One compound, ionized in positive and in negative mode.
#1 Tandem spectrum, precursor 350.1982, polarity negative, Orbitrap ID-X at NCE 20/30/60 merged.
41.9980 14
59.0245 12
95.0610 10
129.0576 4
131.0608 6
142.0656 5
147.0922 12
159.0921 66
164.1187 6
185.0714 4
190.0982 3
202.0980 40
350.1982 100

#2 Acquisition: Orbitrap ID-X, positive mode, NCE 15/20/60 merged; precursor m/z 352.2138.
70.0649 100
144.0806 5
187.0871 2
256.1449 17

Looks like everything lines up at 351.2055 from 350.1982 as [M-H]-, 351.2065 from 352.2138 as [M+H]+ neutral.
{"formula": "C20H25N5O", "fragments": "from the [M-H]- precursor, 202.0980 C11H12N3O-; 159.0921 C10H11N2-; 147.0922 C9H11N2-; 59.0245 CH3N2O-; 41.9980 CNO-", "smiles": "Cc1n[nH]c(C)c1C1CCCN1C(=O)NCCc1c[nH]c2ccccc12"}
